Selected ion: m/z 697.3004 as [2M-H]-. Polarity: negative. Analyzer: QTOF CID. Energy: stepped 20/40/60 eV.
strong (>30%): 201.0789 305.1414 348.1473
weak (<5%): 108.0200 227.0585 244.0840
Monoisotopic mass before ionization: 349.1539
Chemical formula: C19H19N5O2
rdbe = 13
Substructure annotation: amide; urea; benzene ring; pyrazole
Predicted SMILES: NC(=O)Nc1cccc(C(=O)Nc2ccnn2CCc2ccccc2)c1
